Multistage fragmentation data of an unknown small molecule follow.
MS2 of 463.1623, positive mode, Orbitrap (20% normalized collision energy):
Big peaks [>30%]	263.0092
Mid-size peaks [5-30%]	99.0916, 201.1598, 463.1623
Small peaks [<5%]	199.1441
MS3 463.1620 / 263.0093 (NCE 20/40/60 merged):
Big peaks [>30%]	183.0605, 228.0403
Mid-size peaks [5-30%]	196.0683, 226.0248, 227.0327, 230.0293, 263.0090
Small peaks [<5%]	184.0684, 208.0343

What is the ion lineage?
C24H29ClFN2O2S+, minus C10H20N2O2 gives C14H9ClFS+
1. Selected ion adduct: [M+H]+
2. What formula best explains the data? C24H28ClFN2O2S
3. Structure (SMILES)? Fc1ccc2c(c1)Sc1ccc(Cl)cc1CC2N1CCN(CCC2OCCCO2)CC1
